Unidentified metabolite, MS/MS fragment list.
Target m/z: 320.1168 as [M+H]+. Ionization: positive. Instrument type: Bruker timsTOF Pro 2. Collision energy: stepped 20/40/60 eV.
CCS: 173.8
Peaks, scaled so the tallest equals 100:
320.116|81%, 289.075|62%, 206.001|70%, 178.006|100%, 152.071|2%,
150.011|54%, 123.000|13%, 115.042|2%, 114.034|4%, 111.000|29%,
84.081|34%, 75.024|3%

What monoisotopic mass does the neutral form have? 319.1088. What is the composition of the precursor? C16H19ClN3O2+. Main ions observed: 289.075 C15H14ClN2O2+, 206.001 C10H5ClNO2+, 178.006 C9H5ClNO+, 150.011 C8H5ClN+, 114.034 C8H4N+, 111.000 C6H4Cl+, 84.081 C5H10N+. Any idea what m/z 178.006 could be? C9H5ClNO+. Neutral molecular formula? C16H18ClN3O2. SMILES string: CNC1CCCN(C(=O)c2conc2-c2ccc(Cl)cc2)C1.
